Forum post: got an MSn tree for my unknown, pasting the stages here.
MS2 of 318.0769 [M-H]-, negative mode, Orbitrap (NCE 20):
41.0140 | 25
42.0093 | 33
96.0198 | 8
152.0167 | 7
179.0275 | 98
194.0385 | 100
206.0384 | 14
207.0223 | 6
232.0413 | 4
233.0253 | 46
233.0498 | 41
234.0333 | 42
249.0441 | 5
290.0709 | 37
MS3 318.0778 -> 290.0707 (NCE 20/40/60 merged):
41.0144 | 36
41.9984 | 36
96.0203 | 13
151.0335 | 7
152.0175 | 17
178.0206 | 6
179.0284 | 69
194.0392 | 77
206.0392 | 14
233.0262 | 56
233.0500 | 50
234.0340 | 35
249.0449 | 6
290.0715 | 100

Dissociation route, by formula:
C12H12N7O2S- -(N2)-> C12H12N5O2S-
FORMULA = C12H13N7O2S
SMILES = Cc1noc(CNC(=O)c2c(-n3cnnn3)sc(C)c2C)n1
